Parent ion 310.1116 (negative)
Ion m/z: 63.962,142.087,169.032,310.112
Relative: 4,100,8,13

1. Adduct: [M-H]-
2. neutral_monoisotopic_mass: 311.1191
3. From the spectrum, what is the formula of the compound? C15H21NO4S
4. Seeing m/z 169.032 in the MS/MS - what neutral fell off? C7H11NO2
5. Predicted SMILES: CCC1(C(=O)O)CCCN1S(=O)(=O)Cc1cccc(C)c1
6. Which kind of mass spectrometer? Orbitrap ID-X
7. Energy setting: 20% (normalized)
